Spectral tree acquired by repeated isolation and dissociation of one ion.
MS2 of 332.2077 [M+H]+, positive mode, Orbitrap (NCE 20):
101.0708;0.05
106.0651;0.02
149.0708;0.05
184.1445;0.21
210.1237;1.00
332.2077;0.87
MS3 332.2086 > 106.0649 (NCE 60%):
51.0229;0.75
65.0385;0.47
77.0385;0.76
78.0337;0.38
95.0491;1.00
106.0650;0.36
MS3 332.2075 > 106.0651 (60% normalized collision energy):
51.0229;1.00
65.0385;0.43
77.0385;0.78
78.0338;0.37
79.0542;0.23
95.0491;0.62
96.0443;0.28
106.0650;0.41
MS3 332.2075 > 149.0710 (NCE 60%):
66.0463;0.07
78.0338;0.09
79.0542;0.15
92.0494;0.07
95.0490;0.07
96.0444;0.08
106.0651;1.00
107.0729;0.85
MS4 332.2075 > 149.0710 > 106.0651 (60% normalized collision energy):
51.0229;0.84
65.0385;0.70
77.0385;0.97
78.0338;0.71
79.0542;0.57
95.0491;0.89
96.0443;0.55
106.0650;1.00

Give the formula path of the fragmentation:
C17H26N5O2+ -(C10H18N4O2)-> C7H8N+
C17H26N5O2+ -(C10H18N4O2)-> C7H8N+
C17H26N5O2+ -(C9H17N3O)-> C8H9N2O+ -(CHNO)-> C7H8N+
What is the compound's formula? C17H25N5O2
Any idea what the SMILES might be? c1ccnc(C)c1CNC(=O)N1CCC(N2CCCNC2=O)CC1
